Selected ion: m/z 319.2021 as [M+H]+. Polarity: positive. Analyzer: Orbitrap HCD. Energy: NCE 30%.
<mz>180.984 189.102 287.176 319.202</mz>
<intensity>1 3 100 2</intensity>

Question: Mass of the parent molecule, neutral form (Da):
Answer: 318.1943
Question: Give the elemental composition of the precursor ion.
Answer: C18H27N2O3+
Question: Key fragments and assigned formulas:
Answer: 287.176 C17H23N2O2+
Question: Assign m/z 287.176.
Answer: C17H23N2O2+
Question: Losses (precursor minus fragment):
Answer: CH4O (methanol) to 287.176
Question: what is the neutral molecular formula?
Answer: C18H26N2O3
Question: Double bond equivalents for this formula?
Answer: 7
Question: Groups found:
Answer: amide; lactam; methoxy; benzene ring
Question: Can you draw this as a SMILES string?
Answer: COCCN1C(=O)CCc2cc(NC(=O)CC(C)(C)C)ccc21
Question: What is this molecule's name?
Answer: N-[1-(2-METHOXYETHYL)-2-OXO-1,2,3,4-TETRAHYDROQUINOLIN-6-YL]-3,3-DIMETHYLBUTANAMIDE
